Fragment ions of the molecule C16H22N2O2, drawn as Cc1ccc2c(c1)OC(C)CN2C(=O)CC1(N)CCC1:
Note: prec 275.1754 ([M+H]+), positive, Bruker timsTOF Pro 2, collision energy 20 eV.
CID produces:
- (70.0654, 0.29)
- (95.0500, 0.02)
- (112.0756, 0.03)
- (162.0918, 0.17)
- (164.1075, 1.00)
- (173.0968, 0.05)
- (190.0867, 0.12)
- (201.0912, 0.08)
- (206.1184, 0.27)
- (216.1024, 0.09)
- (216.1383, 0.04)
- (230.1183, 0.36)
- (258.1495, 0.78)
- (275.1760, 0.41)
Ion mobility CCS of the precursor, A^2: 168.6
